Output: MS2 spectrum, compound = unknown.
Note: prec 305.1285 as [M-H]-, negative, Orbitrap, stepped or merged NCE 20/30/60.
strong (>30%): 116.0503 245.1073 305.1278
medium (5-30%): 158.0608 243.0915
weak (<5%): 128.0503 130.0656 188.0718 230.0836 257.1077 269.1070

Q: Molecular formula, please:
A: C19H18N2O2
Q: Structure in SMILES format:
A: c1ccc2[nH]cc(C(c3c[nH]c4ccccc34)C(O)CO)c2c1
Q: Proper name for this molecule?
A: Fusarindole B
